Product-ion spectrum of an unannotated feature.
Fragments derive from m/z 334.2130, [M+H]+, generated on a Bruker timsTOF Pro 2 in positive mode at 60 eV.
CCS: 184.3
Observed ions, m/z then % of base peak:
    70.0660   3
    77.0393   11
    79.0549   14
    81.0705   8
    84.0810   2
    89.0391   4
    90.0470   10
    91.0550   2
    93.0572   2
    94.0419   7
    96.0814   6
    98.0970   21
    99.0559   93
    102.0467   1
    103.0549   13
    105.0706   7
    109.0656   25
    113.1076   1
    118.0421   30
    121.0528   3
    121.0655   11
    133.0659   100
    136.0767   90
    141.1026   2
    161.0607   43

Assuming [M+H]+, subtracting the adduct gives 334.2130 - 1.0073 = 333.2057 Da for the neutral.
Note: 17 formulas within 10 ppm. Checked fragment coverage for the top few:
C18H27N3O3 +1.4 ppm, 99%
C11H24FN9O2 +6.1 ppm, 68%
C16H26F3N3O +8.8 ppm, 68%
C13H25F2N7O -9.4 ppm, 68%
C14H23N9O +9.5 ppm, 91%
The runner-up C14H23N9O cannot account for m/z 161.0607, which C18H27N3O3 explains as C10H9O2+.
Fragment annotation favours C18H27N3O3, with a +1.4 ppm error and RDBE of 7.
Interpreting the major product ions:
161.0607 C10H9O2+, loss of C8H19N3O
136.0767 C8H10NO+, loss of C10H18N2O2
133.0659 C9H9O+, loss of C9H19N3O2
109.0656 C7H9O+, loss of C11H19N3O2
103.0549 C8H7+, loss of C10H21N3O3
99.0559 C4H7N2O+, loss of C14H21NO2
98.0970 C6H12N+, loss of C12H16N2O3
79.0549 C6H7+, loss of C12H21N3O3
77.0393 C6H5+, loss of C12H23N3O3; phenyl
Q: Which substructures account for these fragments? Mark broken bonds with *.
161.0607 *C(=O)CC(*)c1ccc(OC)cc1
136.0767 *NC(*)c1ccc(OC)cc1
133.0659 *CC(*)c1ccc(OC)cc1
109.0656 *c1ccc(OC)cc1
What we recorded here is N-[3-(4-amino-2-methylpiperidin-1-yl)-1-(4-methoxyphenyl)-3-oxopropyl]acetamide, with formula C18H27N3O3 and SMILES COc1ccc(C(CC(=O)N2CCC(N)CC2C)NC(C)=O)cc1.
